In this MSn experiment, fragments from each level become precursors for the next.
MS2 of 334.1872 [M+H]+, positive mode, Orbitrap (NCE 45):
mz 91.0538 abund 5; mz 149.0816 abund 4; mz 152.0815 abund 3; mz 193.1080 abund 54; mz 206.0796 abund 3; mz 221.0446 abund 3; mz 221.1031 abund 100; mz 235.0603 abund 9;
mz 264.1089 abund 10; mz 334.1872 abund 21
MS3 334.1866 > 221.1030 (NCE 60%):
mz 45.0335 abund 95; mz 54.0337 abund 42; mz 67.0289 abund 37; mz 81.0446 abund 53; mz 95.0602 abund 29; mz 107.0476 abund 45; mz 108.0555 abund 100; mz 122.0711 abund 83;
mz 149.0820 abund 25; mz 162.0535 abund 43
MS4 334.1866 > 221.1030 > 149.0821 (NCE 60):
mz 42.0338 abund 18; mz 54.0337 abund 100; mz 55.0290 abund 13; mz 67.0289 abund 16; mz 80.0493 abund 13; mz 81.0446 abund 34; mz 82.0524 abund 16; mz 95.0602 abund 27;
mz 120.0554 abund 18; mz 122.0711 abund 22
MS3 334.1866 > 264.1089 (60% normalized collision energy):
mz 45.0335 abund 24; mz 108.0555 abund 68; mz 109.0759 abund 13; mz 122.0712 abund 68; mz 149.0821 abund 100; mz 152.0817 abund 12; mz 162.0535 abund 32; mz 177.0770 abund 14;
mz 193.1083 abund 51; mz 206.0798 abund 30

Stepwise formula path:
C16H24N5O3+ -(C5H10)-> C11H14N5O3+
FORMULA: C16H23N5O3
SMILES: Cc1cn2c3c(=O)n(CCC(C)C)c(=O)n(C)c3nc2n1CCO
